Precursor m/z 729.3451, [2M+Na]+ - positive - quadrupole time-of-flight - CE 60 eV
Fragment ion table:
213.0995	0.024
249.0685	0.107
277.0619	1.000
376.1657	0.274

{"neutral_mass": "353.1773", "precursor_ion": "C34H54N6NaO6S2+", "fragments": "277.0619 C11H14N2NaO3S+", "formula": "C17H27N3O3S", "rdbe": "6", "groups": "amide, sulfonamide, benzene ring, piperidine", "smiles": "Cc1cc(C)c(NC(=O)CNS(=O)(=O)N2CCC(C)CC2)c(C)c1"}
